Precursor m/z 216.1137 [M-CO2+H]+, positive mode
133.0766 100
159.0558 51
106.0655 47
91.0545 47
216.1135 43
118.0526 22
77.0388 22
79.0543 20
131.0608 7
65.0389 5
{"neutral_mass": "259.0957", "candidate_formulas": "C13H13N3O3 (+2.2 ppm), C8H14ClN7O (+5.5 ppm), C7H15F2N3O5 (-6.7 ppm); 21 CHNOPSFCl formulas within 10 ppm", "formula": "C13H13N3O3", "fragments": "159.0558 C9H7N2O+; 133.0766 C8H9N2+; 131.0608 C8H7N2+; 118.0526 C7H6N2+; 91.0545 C7H7+; 79.0543 C6H7+; 77.0388 C6H5+", "smiles": "Cc1ccc(-c2noc(C3NC(=O)OC3C)n2)cc1", "instrument": "Bruker timsTOF Pro 2", "collision_energy": "20/40/60 eV combined", "ccs": "149.4"}
